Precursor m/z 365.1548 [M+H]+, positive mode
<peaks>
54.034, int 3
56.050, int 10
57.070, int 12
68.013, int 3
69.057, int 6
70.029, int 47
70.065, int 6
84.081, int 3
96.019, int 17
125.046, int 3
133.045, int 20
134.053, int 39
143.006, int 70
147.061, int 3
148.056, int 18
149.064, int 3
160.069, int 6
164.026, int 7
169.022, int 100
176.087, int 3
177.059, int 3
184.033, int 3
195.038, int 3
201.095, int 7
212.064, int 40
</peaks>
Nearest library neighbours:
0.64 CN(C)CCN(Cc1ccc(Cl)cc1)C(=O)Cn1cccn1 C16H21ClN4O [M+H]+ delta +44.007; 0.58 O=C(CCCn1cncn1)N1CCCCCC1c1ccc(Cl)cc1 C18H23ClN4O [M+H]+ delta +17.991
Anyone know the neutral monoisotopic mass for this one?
364.1466
Best-fit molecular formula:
C18H22ClFN4O
Give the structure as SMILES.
CC(C)(C)n1cc(C(=O)N2CCCC2Cc2c(F)cccc2Cl)nn1
MS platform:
Orbitrap ID-X
Energy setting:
NCE 60
